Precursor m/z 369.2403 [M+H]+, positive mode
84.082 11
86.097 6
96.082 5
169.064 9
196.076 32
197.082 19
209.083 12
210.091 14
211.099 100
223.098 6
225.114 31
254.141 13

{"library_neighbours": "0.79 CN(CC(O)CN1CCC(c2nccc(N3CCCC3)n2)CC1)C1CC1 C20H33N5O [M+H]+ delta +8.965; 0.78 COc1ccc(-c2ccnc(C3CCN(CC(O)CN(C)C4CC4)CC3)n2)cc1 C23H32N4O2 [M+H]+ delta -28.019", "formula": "C20H28N6O", "fragments": "254.141 C14H16N5+; 225.114 C13H13N4+; 223.098 C13H11N4+; 211.099 C12H11N4+; 209.083 C12H9N4+; 197.082 C11H9N4+; 86.097 C5H12N+; 84.082 C5H10N+", "diagnostic_ions": "84.082 = tetrahydropyridinium (piperidine type)", "smiles": "CN(CC(O)CN1CCC(c2nccc(-c3cncnc3)n2)CC1)C1CC1", "instrument": "Bruker timsTOF Pro 2", "collision_energy": "60 eV", "ccs": "194.2"}
